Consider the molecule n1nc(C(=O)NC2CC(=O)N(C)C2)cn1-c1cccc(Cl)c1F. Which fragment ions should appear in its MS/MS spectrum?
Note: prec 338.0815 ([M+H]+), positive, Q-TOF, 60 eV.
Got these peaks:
70.0657 41 "C4H8N+"; 98.0603 999 "C5H8NO+"; 99.0555 71 "C4H7N2O+"; 128.9901 68 "C6H3ClF+"; 133.0321 53; 135.0485 215; 140.9907 49; 149.0512 37; 156.0016 92; 168.0017 199; 182.0172 60; 183.0123 116
Ion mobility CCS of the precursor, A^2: 182.4
